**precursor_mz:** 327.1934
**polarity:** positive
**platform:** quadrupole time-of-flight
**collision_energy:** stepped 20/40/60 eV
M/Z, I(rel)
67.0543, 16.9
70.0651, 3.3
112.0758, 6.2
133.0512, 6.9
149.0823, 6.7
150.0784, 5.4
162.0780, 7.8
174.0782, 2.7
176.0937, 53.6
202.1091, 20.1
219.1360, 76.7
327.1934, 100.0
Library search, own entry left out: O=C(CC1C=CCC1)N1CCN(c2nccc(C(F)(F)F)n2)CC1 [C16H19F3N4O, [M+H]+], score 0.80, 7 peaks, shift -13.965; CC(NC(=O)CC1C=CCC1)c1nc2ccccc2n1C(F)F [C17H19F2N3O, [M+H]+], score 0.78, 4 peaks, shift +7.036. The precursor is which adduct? [M+H]+. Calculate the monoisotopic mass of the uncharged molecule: 326.1855. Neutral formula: C17H22N6O. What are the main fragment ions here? 219.1360 C10H15N6+, 202.1091 C10H12N5+, 176.0937 C8H10N5+, 162.0780 C7H8N5+, 67.0543 C5H7+. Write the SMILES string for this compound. Cn1ncc2c(N3CCN(C(=O)CC4C=CCC4)CC3)ncnc21. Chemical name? 2-(cyclopent-2-en-1-yl)-1-(4-{1-methyl-1H-pyrazolo[3,4-d]pyrimidin-4-yl}piperazin-1-yl)ethan-1-one.
